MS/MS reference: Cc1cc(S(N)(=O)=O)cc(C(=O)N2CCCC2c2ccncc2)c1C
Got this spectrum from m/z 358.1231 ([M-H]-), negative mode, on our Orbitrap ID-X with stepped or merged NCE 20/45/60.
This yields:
strong (>30%): 358.123 [C18H20N3O3S-] 79.981 [H2NO2S-]
medium (5-30%): 184.043 [C8H10NO2S-] 61.970 [NOS-] 183.035 [C8H9NO2S-] 78.973 [HNO2S-] 63.962 [O2S-]
weak (<5%): 330.092 [C16H16N3O3S-]
